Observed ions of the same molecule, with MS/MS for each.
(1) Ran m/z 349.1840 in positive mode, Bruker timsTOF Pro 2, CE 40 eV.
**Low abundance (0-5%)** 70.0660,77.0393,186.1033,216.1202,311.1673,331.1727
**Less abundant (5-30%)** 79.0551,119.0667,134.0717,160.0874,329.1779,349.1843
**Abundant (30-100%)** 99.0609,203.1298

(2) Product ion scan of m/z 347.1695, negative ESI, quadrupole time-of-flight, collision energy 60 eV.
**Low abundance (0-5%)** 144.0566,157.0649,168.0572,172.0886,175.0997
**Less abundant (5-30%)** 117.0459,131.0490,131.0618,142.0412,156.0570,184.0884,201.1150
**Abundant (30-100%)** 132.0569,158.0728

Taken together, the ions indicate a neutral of 348.1767 from 349.1840 as [M+H]+; 348.1768 from 347.1695 as [M-H]-.
{"formula": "C18H22F2N4O", "fragments": "from the [M-H]- precursor, 201.1150 C11H13N4-; 158.0728 C9H8N3-; 156.0570 C9H6N3-; 132.0569 C7H6N3-; 117.0459 C7H5N2-", "smiles": "C(=O)(C1CCC(F)(F)CC1)N1CCN(c2nc3ccccc3[nH]2)CC1"}
